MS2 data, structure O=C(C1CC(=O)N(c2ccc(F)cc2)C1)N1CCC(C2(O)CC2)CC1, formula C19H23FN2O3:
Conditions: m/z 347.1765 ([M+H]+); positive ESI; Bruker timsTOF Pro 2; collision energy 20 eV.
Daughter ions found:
124.056 26 C7H7FN+
124.113 37 C8H14N+
142.123 2 C8H16NO+
196.133 12 C11H18NO2+
224.129 68 C12H18NO3+
347.177 100 C19H24FN2O3+
